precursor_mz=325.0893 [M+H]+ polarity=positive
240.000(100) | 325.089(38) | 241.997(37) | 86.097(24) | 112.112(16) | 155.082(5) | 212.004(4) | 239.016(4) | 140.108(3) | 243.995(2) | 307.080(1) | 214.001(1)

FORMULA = C14H17ClN4OS
PRECURSOR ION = C14H18ClN4OS+
SMILES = CC(Sc1nc2ncc(Cl)cc2[nH]1)C(=O)NC1CCCC1
INSTRUMENT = Bruker timsTOF Pro 2
COLLISION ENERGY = 20 eV
CCS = 180.4
